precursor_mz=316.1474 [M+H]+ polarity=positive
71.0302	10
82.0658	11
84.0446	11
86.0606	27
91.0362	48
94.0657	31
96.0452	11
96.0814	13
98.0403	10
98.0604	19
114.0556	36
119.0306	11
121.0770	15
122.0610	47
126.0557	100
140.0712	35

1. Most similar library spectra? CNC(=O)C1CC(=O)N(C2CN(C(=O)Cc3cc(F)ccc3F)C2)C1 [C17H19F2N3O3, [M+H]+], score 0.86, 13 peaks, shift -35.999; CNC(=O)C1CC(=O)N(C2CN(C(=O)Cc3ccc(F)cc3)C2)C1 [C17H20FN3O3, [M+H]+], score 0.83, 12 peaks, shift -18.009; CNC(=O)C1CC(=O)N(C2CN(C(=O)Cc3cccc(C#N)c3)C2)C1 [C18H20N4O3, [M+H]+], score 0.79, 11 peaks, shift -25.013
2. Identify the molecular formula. C14H19F2N3O3
3. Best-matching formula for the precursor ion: C14H20F2N3O3+
4. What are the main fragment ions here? 114.0556 C5H8NO2+; 94.0657 C6H8N+; 91.0362 C4H5F2+
5. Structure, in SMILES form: O=C(NC)C1CC(=O)N(C2CN(C(=O)C3CC(F)(F)C3)C2)C1
6. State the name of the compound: 1-[1-(3,3-difluorocyclobutanecarbonyl)azetidin-3-yl]-N-methyl-5-oxopyrrolidine-3-carboxamide
7. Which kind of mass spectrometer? Bruker timsTOF Pro 2
8. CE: 60 eV
9. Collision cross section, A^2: 168.8
